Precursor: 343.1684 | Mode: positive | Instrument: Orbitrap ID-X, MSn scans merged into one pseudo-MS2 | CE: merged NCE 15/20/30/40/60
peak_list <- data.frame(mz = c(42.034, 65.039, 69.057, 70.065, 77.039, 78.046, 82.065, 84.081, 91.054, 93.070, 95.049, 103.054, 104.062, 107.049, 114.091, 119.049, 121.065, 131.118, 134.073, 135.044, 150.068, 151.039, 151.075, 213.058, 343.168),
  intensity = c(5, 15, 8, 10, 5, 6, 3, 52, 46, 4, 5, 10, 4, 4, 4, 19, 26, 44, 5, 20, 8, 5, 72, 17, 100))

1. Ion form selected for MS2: [M+H]+
2. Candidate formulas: C19H23ClN4 (0.0 ppm), C16H26N2O4S (-0.6 ppm), C17H27O5P (+4.4 ppm); 28 CHNOPSFCl formulas within 5 ppm
3. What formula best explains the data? C16H26N2O4S
4. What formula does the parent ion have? C16H27N2O4S+
5. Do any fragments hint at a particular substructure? 91.054 = benzyl/tropylium, 77.039 = phenyl, 70.065 = pyrrolinium (proline/pyrrolidine immonium)
6. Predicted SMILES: COc1cc(C(C)NCC2(O)CCN(C)C2)ccc1S(C)(=O)=O
